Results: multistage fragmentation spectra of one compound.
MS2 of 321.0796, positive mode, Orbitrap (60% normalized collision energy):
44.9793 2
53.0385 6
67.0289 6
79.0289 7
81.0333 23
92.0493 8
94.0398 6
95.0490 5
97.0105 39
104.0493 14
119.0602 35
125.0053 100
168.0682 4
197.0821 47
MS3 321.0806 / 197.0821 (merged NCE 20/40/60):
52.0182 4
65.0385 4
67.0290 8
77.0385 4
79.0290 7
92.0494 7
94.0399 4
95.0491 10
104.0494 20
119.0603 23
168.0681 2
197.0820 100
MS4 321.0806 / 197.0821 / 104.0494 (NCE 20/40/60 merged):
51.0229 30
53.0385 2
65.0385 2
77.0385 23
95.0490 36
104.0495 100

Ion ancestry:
C17H13N4OS+, minus C6H4OS gives C11H9N4+
{"adduct": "[M+H]+", "formula": "C17H12N4OS", "smiles": "Oc1ccc(Sc2ccc3nnc(-c4ccccc4)n3n2)cc1"}
